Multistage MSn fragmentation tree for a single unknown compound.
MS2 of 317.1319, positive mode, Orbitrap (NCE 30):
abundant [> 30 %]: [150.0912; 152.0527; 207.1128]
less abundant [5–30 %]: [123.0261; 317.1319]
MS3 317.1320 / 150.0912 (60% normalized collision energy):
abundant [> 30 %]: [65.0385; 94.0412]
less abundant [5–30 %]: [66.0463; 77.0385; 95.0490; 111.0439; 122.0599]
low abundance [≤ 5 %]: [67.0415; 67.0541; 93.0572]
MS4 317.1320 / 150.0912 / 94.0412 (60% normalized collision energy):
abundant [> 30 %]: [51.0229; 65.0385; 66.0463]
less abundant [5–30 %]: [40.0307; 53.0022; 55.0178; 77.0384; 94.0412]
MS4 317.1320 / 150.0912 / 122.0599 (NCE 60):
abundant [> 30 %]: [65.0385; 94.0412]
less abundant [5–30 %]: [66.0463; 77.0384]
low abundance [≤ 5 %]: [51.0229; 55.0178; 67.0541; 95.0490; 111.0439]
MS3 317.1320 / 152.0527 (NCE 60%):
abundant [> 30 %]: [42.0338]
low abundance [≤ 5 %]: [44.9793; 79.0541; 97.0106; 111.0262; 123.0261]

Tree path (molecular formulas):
C17H21N2O2S+, minus C8H9NOS gives C9H12NO+, minus C3H6N gives C6H6O+
C17H21N2O2S+, minus C8H9NOS gives C9H12NO+, minus C2H4 gives C7H8NO+
C17H21N2O2S+, minus C9H11NO2 gives C8H10NS+
- Precursor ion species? [M+H]+
- Chemical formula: C17H20N2O2S
- Deduced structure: CCOc1ccc(NC(=O)CN2CCc3sccc3C2)cc1
- Give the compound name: N-(4-ethoxyphenyl)-2-{4H,5H,6H,7H-thieno[3,2-c]pyridin-5-yl}acetamide
